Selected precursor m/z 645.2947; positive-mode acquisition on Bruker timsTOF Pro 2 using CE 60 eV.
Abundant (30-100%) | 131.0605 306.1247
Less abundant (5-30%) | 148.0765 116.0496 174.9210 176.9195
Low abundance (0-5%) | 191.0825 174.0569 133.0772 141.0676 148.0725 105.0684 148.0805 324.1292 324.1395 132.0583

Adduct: [2M+H]+
Neutral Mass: 322.1430
Formula: C18H18N4O2
Fragments: 306.1247 C18H16N3O2+; 191.0825 C10H11N2O2+; 148.0765 C9H10NO+; 131.0605 C8H7N2+; 116.0496 C8H6N+
Name: 3-[2-({[(4-cyanophenyl)methyl]carbamoyl}amino)ethyl]benzamide
Smiles: N#Cc1ccc(CNC(=O)NCCc2cccc(C(N)=O)c2)cc1
